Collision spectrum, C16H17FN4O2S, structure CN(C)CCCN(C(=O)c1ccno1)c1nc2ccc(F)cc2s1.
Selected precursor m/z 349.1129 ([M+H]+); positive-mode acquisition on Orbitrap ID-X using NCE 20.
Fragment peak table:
84.0803: 15,
86.0959: 7,
113.1068: 3,
129.1018: 2,
219.0026: 5,
237.0125: 7,
276.0602: 6,
304.0552: 78,
349.1127: 100
